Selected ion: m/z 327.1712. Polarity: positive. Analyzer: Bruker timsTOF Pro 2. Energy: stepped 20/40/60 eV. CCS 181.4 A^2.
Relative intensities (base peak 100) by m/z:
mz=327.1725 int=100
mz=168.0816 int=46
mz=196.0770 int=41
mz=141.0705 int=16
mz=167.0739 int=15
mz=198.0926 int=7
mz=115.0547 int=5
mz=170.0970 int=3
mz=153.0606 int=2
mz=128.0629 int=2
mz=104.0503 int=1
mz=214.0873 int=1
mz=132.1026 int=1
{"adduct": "[M+H]+", "formula": "C19H22N2O3", "smiles": "COC1CC(CO)N(C(=O)c2ccc(-c3ccccc3)nc2C)C1"}
